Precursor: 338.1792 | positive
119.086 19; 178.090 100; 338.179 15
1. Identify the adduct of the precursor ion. [M+H]+
2. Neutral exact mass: 337.1712
3. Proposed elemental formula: C18H27NO3S
4. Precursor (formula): C18H28NO3S+
5. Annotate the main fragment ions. 178.090 C7H16NO2S+, 119.086 C9H11+
6. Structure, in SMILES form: CC(C)(CC(=O)NC1CCCCC1S(C)(=O)=O)c1ccccc1
7. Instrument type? Bruker timsTOF Pro 2
8. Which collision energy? 20 eV
9. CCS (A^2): 172.3
